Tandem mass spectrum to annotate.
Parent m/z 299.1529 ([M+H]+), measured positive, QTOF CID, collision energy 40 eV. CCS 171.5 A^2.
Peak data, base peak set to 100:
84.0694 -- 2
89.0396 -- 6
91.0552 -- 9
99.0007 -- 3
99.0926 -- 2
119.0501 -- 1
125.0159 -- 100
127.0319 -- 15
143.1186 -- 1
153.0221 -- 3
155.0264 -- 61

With [M+H]+ as the ion type, we get M = 299.1529 - 1.0073 = 298.1456.
Accurate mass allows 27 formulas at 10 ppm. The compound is C15H23ClN2O2 (+2.7 ppm, 5 rings plus double bonds).
Going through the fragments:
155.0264 C8H8ClO+, loss of C7H16N2O
127.0319 C7H8Cl+, loss of C8H16N2O2
125.0159 C7H6Cl+, loss of C8H18N2O2; chlorobenzyl
99.0007 C5H4Cl+, loss of C10H20N2O2
91.0552 C7H7+, loss of C8H17ClN2O2; benzyl/tropylium
89.0396 C7H5+, loss of C8H19ClN2O2
Which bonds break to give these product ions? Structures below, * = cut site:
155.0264 *Cc1cc(Cl)ccc1OC
127.0319 *Cc1cc(Cl)ccc1*
125.0159 *Cc1cc(Cl)ccc1*
Match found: C15H23ClN2O2 / COc1ccc(Cl)cc1CN1CCN(CC(C)O)CC1
